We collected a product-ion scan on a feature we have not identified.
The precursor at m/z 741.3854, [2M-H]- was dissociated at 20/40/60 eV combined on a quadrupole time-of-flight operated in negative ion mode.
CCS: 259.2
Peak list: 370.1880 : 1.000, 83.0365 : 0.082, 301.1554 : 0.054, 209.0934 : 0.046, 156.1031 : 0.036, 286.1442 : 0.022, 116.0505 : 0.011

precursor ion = C38H49N10O6-
formula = C19H25N5O3
smiles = Cc1nnnn1C(Cc1ccccc1)C(=O)N1CCCC(CCC(=O)O)C1
